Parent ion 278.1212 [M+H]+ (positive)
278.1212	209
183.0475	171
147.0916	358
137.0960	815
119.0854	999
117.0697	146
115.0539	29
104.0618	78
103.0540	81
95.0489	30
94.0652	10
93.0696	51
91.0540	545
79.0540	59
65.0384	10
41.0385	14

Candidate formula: C15H19NO2S. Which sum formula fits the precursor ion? C15H20NO2S+. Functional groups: benzene ring. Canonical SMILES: Cc1cc(C)c(S(=O)(=O)n2cc(C)cc2C)c(C)c1. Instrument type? Orbitrap ID-X. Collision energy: stepped or merged NCE 20/30/60.
